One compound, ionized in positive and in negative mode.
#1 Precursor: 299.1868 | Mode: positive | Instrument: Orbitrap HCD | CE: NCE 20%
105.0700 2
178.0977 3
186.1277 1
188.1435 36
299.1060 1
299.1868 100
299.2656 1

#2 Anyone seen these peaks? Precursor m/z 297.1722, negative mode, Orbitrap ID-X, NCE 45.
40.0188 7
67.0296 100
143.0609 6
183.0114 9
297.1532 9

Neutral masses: 298.1795 from 299.1868 as [M+H]+, 298.1795 from 297.1722 as [M-H]-.
{"formula": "C17H22N4O", "fragments": "from the [M-H]- precursor, 67.0296 C3H3N2-, 40.0188 C2H2N-", "smiles": "O=C(NC1CCN(CCc2ccccc2)CC1)c1ccn[nH]1"}
